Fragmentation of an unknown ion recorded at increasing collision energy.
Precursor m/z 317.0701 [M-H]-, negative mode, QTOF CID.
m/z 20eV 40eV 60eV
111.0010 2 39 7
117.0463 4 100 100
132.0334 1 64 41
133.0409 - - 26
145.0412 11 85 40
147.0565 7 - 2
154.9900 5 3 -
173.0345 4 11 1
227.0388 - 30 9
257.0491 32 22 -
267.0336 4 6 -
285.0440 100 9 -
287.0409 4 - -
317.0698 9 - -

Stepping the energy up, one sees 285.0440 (C15H10ClN2O2-) lose its lead to 117.0463 (C7H5N2-).
Q: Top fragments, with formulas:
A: 285.0440 C15H10ClN2O2-; 257.0491 C14H10ClN2O-; 227.0388 C13H8ClN2-; 173.0345 C9H5N2O2-; 145.0412 C8H5N2O-; 133.0409 C7H5N2O-; 132.0334 C7H4N2O-; 117.0463 C7H5N2-
Q: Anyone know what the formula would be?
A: C16H15ClN2O3
Q: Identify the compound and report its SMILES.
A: COC(=O)CNc1ccccc1NC(=O)c1ccc(Cl)cc1
